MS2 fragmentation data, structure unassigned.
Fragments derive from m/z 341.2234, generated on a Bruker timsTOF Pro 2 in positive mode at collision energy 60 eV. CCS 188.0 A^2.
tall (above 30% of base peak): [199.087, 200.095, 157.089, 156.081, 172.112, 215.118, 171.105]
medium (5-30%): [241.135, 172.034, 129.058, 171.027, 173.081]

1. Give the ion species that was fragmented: [M+H]+
2. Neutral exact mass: 340.2151
3. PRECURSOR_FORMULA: C21H29N2O2+
4. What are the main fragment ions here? 215.118 C13H15N2O+; 172.112 C12H14N+; 171.105 C12H13N+; 157.089 C11H11N+; 156.081 C11H10N+
5. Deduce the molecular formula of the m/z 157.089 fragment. C11H11N+
6. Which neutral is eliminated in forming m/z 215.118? C8H14O
7. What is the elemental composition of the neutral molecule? C21H28N2O2
8. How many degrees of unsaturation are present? 9
9. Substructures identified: amide; benzene ring; pyridine
10. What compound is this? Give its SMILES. CC(C)c1cc(C(=O)N(C(C)C)C2CCOCC2)c2ccccc2n1
11. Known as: N-(oxan-4-yl)-N,2-bis(propan-2-yl)quinoline-4-carboxamide
